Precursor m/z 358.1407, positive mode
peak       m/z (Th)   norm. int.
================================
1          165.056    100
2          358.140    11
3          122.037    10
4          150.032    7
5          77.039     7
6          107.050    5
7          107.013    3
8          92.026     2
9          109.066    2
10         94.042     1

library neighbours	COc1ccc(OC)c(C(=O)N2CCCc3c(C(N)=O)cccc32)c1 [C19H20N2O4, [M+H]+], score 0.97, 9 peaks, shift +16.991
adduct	[M+H]+
formula	C18H19N3O5
smiles	COc1ccc(OC)c(C(=O)N2CC3CC2C3c2ocnc2C(N)=O)c1
instrument	Bruker timsTOF Pro 2
collision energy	20/40/60 eV combined
ccs	174.4
